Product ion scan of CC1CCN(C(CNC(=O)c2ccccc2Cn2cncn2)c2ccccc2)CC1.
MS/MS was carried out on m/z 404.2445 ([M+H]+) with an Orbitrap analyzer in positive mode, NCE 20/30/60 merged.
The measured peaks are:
> 30 % at m/z 91.054; 159.055; 186.066; 236.107; 305.140.
5–30 % at m/z 100.112; 103.054; 105.070; 158.060; 404.244.
≤ 5 % at m/z 116.049; 120.081; 130.065; 131.049; 132.044; 134.060; 191.085; 202.159; 218.096.
